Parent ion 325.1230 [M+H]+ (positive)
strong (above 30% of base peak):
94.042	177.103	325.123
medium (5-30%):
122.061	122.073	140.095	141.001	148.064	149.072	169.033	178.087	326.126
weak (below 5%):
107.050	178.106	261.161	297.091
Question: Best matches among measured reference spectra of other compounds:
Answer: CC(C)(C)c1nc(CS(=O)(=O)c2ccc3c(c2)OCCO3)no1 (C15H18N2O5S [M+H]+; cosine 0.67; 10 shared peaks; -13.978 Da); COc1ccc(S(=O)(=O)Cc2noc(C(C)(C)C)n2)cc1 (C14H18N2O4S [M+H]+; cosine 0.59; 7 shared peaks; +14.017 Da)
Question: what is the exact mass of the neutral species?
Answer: 324.1144
Question: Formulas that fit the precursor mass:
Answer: C9H19F3N2O7 (+4.0 ppm), C15H20N2O4S (+4.2 ppm), C17H18F2O4 (-4.9 ppm), C10H21ClN6O2S (+6.8 ppm), C16H13FN6O (+6.9 ppm); 58 CHNOPSFCl formulas within 10 ppm
Question: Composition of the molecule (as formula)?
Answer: C15H20N2O4S
Question: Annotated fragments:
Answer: 297.091 C13H17N2O4S+, 169.033 C8H9O2S+, 141.001 C6H5O2S+, 140.095 C7H12N2O+, 122.073 C8H10O+, 122.061 C7H8NO+, 107.050 C7H7O+, 94.042 C6H6O+
Question: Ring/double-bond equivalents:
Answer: 7
Question: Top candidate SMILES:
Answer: CCOc1ccc(S(=O)(=O)Cc2noc(C(C)(C)C)n2)cc1
Question: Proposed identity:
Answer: 5-tert-butyl-3-[(4-ethoxybenzenesulfonyl)methyl]-1,2,4-oxadiazole
Question: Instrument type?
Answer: Bruker timsTOF Pro 2
Question: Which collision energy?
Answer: 20/40/60 eV combined
